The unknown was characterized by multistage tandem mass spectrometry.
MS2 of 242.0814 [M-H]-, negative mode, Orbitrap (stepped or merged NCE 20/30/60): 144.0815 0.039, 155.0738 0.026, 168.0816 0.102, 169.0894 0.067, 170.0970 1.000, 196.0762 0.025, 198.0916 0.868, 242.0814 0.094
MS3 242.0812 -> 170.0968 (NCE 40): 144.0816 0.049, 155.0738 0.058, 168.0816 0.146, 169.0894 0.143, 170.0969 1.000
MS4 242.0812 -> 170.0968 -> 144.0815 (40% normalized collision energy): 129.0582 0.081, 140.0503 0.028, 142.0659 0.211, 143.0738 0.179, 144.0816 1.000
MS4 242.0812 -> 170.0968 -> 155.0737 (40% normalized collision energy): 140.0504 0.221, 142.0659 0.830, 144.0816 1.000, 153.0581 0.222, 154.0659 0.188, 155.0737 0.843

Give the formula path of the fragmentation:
C14H12NO3- -(C2O3)-> C12H12N- -(C2H2)-> C10H10N-
C14H12NO3- -(C2O3)-> C12H12N- -(CH3)-> C11H9N-
Question: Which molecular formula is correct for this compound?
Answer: C14H13NO3
Question: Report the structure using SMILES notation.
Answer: Cc1ccc(-n2cc(C(=O)O)ccc2=O)cc1C
